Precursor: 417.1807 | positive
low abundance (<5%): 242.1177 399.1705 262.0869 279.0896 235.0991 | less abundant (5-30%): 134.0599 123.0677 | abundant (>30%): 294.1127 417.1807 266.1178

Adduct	[M+H]+
Candidate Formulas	C25H24N2O4 (-0.4 ppm), C17H29Cl2F3N4 (+3.1 ppm), C13H27F3N8S2 (-4.3 ppm); 74 CHNOPSFCl formulas within 5 ppm
Formula	C25H24N2O4
Precursor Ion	C25H25N2O4+
Smiles	COc1ccc(NC2=CC(c3cccc(OC)c3)N(c3ccc(OC)cc3)C2=O)cc1
Name	5-(3-methoxyphenyl)-1-(4-methoxyphenyl)-3-[(4-methoxyphenyl)amino]-1,5-dihydro-2H-pyrrol-2-one
Instrument	Orbitrap ID-X
Collision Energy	NCE 20
